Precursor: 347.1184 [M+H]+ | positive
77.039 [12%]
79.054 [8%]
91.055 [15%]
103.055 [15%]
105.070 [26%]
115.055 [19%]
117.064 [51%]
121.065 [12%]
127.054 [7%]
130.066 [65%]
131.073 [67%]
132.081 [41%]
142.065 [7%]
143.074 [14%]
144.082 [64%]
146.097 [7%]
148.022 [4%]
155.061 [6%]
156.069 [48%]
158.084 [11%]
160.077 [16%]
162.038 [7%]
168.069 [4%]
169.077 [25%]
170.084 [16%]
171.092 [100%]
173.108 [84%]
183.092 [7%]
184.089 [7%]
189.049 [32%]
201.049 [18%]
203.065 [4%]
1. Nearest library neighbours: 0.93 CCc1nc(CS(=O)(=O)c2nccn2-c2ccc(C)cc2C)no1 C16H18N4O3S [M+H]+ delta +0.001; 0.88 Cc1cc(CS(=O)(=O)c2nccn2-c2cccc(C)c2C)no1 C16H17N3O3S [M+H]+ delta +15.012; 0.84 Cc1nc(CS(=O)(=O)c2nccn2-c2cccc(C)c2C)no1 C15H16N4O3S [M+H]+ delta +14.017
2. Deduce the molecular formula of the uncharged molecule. C16H18N4O3S
3. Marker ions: 77.039 = phenyl
4. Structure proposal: CCc1nc(CS(=O)(=O)c2nccn2-c2cccc(C)c2C)no1
5. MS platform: Bruker timsTOF Pro 2
6. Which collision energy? 60 eV
7. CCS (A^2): 176.1
